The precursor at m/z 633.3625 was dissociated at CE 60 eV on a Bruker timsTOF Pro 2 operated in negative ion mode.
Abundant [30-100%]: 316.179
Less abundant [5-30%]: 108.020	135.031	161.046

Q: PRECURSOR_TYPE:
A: [2M-H]-
Q: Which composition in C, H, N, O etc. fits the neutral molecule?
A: C16H23N5O2
Q: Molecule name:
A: 3-cyclopentyl-2-methyl-N-(1-{8-oxo-7H,8H-[1,2,4]triazolo[4,3-a]pyrazin-3-yl}ethyl)propanamide
Q: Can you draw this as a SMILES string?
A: CC(CC1CCCC1)C(=O)NC(C)c1nnc2c(=O)[nH]ccn12
